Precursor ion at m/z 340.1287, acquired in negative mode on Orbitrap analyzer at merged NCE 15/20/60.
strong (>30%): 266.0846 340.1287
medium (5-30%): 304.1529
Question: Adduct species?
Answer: [M+Cl]-
Question: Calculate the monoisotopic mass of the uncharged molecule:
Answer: 305.1600
Question: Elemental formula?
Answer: C13H19N7O2
Question: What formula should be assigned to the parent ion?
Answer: C13H19ClN7O2-
Question: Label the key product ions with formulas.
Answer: 304.1529 C13H18N7O2-
Question: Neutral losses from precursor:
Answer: ClH (hydrogen chloride) to 304.1529
Question: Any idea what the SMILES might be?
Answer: COCc1nc2n(n1)CC(NC(=O)Nc1cnn(C)c1)CC2
